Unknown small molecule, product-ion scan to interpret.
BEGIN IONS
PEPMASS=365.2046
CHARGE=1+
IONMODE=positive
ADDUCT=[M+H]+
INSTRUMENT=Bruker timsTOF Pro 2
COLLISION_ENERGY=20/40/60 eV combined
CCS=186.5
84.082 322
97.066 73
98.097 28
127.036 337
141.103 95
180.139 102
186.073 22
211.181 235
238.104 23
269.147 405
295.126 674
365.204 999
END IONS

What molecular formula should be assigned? C20H26F2N2O2
Which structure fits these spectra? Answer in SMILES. CC(C(=O)N1CCCC(N(C)C(=O)Cc2ccc(F)c(F)c2)C1)C1CC1
Common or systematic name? N-[1-(2-cyclopropylpropanoyl)piperidin-3-yl]-2-(3,4-difluorophenyl)-N-methylacetamide
